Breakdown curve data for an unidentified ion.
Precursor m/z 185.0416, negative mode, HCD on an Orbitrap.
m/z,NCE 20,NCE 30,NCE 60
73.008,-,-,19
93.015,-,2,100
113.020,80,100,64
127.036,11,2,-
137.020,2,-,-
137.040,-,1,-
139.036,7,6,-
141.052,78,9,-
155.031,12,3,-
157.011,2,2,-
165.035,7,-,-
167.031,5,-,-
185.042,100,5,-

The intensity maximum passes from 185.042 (C9H7F2O2-) at low energy to 93.015 (C6H2F-) at high energy.
1. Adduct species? [M-H]-
2. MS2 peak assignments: 141.052 C8H7F2-, 127.036 C7H5F2-, 113.020 C6H3F2-, 93.015 C6H2F-, 73.008 C6H-
3. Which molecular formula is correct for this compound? C9H8F2O2
4. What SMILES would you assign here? O=C(O)CCc1ccc(F)c(F)c1
5. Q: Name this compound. 3,4-Difluorohydrocinnamic acid
